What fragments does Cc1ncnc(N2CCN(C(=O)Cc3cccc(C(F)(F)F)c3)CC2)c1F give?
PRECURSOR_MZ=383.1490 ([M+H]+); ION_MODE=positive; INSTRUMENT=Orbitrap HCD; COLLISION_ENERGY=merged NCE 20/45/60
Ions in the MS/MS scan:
strong (>30%): 383.1485 256.0946
medium (5-30%): 197.1198 195.1041 185.0573 159.0416 154.0774 128.0618 127.0665 71.0602 70.0650
weak (<5%): 165.0511
